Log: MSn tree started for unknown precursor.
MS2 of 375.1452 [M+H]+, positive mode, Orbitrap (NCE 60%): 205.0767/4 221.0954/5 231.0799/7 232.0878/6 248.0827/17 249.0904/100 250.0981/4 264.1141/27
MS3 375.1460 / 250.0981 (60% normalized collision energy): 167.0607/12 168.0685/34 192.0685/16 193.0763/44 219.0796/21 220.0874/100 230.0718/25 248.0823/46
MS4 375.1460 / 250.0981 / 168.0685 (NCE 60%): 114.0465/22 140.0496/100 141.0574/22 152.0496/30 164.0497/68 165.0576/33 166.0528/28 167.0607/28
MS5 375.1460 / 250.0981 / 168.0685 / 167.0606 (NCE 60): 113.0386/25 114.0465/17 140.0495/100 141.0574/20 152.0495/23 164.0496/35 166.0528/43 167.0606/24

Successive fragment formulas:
C21H19N4O3+, minus C6H7NO2 gives C15H12N3O+, minus C4H4NO gives C11H8N2+, minus H gives C11H7N2+
{"formula": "C21H18N4O3", "smiles": "COc1ccc2c(n1)c(CCNC(=O)c1ccco1)c1n2Cc2cccnc2-1", "name": "nmdpef"}
